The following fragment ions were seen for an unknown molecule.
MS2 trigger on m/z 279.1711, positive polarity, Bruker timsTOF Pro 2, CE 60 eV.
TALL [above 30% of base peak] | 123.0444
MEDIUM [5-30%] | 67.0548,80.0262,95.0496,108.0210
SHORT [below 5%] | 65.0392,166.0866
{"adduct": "[M+H]+", "formula": "C15H22N2O3", "smiles": "C1CN(C(=O)c2ccoc2CC)C(CC(C)C)C(=O)N1", "name": "4-(2-ethylfuran-3-carbonyl)-3-(2-methylpropyl)piperazin-2-one"}
